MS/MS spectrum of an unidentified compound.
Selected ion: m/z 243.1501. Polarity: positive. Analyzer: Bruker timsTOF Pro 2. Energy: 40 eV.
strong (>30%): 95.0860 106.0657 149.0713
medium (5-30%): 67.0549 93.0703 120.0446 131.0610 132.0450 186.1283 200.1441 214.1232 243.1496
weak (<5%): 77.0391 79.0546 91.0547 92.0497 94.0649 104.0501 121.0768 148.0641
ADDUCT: [M+H]+
FORMULA: C15H18N2O
SMILES: O=C1NCc2ccc(NC3CC4CCC3C4)cc21
